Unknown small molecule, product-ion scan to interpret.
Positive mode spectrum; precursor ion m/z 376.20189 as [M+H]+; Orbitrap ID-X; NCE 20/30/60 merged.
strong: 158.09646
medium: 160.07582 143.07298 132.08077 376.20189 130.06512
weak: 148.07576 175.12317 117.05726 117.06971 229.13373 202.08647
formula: C23H25N3O2
smiles: c1ccc2c(CCNC(=O)CCn3ccc4cccc(OC)c43)cn(C)c2c1
name: 3-(7-methoxy-1H-indol-1-yl)-N-[2-(1-methyl-1H-indol-3-yl)ethyl]propanamide
